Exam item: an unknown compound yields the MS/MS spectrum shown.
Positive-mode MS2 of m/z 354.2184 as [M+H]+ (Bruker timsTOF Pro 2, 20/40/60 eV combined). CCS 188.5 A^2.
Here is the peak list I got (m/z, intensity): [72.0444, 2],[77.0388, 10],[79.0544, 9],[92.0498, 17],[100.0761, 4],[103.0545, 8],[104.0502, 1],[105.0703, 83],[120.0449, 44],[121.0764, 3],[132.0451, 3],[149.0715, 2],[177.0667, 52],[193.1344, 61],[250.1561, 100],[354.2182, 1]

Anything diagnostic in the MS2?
77.0388 = phenyl
Which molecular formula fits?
C21H27N3O2
Structure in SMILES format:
CCN(CC)C(=O)c1cccc(NC(=O)CNC(C)c2ccccc2)c1
